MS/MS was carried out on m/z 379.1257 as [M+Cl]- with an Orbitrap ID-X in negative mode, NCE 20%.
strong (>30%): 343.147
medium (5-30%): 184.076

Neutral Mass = 344.1558
Precursor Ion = C19H24ClN2O2S-
Formula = C19H24N2O2S
Smiles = CC(C)OCCCNC(=S)Nc1ccc(Oc2ccccc2)cc1
